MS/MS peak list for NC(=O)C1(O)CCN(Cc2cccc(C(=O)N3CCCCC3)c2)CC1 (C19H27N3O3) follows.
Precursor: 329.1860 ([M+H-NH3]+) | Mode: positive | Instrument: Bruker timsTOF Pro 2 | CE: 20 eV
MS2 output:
mz 105.0334 intens 0.20 [C7H5O+]
mz 174.0923 intens 1.00 [C11H12NO+]
mz 202.0866 intens 0.59 [C12H12NO2+]
mz 329.1864 intens 0.11 [C19H25N2O3+]
